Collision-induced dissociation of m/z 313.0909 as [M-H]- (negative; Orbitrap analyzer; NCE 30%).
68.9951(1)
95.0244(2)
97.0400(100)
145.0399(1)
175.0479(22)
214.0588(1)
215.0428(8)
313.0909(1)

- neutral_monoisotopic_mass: 314.0991
- Which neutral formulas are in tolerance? C10H20ClFN4O2S (+0.7 ppm), C16H12F2N4O (+0.8 ppm), C16H20F2S2 (+2.3 ppm), C13H13F3N4O2 (-2.8 ppm), C11H12F6N4 (+5.0 ppm); 27 CHNOPSFCl formulas within 5 ppm
- Chemical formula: C13H13F3N4O2
- Groups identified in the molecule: amide; pyrazole; trifluoromethyl
- Give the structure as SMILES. n1c(C(F)(F)F)cc(C2CC2)n1CC(=O)Nc1cc(C)on1
